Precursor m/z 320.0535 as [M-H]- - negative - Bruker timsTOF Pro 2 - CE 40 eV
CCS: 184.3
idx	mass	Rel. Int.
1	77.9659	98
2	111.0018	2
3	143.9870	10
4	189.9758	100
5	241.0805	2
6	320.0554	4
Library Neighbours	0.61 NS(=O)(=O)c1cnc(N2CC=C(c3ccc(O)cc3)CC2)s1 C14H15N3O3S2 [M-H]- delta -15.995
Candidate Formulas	C14H15N3O2S2 (+0.6 ppm), C8H21Cl2N5S2 (-2.4 ppm), C11H16ClF4NOS (+9.5 ppm); 76 CHNOPSFCl formulas within 10 ppm
Formula	C14H15N3O2S2
Fragments	189.9758 C4H4N3O2S2-, 77.9659 NO2S-
Groups	sulfonamide, benzene ring, thiazole
Smiles	NS(=O)(=O)c1cnc(N2CC=C(c3ccccc3)CC2)s1
